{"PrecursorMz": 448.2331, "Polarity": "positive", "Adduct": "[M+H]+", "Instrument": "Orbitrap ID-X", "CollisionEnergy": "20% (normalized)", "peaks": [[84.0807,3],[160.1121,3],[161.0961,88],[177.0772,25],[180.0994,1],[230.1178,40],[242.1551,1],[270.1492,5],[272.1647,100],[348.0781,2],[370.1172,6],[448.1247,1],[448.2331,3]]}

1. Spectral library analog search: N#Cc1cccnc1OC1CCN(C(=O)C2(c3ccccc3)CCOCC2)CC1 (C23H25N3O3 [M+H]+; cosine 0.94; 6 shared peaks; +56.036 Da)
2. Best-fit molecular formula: C25H29N5O3
3. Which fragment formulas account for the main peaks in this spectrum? 272.1647 C17H22NO2+, 270.1492 C17H20NO2+, 230.1178 C14H16NO2+, 177.0772 C8H9N4O+, 161.0961 C11H13O+
4. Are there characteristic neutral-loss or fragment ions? 84.0807 = tetrahydropyridinium (piperidine type)
5. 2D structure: Cn1cc(-c2cnc(OC3CCN(C(=O)C4(c5ccccc5)CCOCC4)CC3)nc2)cn1
